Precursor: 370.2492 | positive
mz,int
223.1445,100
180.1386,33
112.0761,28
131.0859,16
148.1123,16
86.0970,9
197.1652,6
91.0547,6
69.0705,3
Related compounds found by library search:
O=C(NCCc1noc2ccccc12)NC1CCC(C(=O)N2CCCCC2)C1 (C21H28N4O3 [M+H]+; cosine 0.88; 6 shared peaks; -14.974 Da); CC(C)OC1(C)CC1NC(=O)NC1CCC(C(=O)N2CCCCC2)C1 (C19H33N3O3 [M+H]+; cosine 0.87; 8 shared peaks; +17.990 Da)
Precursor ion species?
[M+H]+
Give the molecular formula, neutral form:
C22H31N3O2
Write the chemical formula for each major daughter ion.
223.1445 C12H19N2O2+, 180.1386 C11H18NO+, 148.1123 C10H14N+, 131.0859 C10H11+, 112.0761 C6H10NO+
Which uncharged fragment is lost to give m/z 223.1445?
C10H13N
Elucidated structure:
O=C(NC1CCC(C(=O)N2CCCCC2)C1)NC1CCC1c1ccccc1
MS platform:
Bruker timsTOF Pro 2
CE:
stepped 20/40/60 eV
CCS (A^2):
194.9
